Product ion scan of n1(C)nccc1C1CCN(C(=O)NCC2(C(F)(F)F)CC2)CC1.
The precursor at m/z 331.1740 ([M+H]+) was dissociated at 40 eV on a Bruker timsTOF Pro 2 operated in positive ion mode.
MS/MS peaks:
82.066 , 4 (C5H8N+)
83.061 , 10 (C4H7N2+)
84.081 , 88 (C5H10N+)
85.077 , 4 (C4H9N2+)
95.061 , 20 (C5H7N2+)
103.036 , 7 (C5H5F2+)
107.061 , 5
108.081 , 5 (C7H10N+)
121.077 , 15 (C7H9N2+)
135.092 , 5 (C8H11N2+)
147.092 , 4 (C9H11N2+)
149.108 , 27 (C9H13N2+)
164.082 , 27 (C8H10N3O+)
166.134 , 100 (C9H16N3+)
192.114 , 43 (C10H14N3O+)
311.168 , 5 (C15H21F2N4O+)
Collision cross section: 179.1
